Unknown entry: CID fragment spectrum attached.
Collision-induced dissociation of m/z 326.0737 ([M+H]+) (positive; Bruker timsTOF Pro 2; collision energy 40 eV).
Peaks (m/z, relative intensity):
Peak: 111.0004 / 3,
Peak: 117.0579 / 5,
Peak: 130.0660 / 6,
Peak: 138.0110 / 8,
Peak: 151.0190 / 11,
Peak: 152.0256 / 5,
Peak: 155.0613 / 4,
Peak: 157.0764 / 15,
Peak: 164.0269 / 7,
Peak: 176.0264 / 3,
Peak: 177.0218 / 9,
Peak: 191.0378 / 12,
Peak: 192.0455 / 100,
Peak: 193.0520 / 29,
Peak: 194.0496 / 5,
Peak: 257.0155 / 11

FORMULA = C14H16ClN3O2S
SMILES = Cc1c(S(=O)(=O)NC2(C)CC2)cnn1-c1ccc(Cl)cc1
NAME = 1-(4-chlorophenyl)-5-methyl-N-(1-methylcyclopropyl)-1H-pyrazole-4-sulfonamide
